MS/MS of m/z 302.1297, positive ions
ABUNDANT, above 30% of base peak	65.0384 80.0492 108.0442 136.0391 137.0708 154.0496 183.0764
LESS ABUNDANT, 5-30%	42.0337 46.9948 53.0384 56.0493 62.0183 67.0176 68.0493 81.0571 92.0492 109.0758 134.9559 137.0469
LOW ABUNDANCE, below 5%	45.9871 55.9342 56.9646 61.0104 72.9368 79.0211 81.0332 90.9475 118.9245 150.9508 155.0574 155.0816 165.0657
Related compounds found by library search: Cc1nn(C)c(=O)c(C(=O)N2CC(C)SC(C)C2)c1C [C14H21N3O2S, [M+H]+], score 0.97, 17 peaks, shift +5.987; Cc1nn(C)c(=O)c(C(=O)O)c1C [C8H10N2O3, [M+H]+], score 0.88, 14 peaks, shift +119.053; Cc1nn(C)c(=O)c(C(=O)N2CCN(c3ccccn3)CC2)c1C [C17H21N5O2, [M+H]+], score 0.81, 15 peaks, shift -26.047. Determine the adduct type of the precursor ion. [M+H]+. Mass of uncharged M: 301.1227. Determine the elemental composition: C16H16FN3O2. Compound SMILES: Cc1nn(C)c(=O)c(C(=O)N2CCc3cccc(F)c32)c1C. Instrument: Orbitrap ID-X. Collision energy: 60% (normalized).
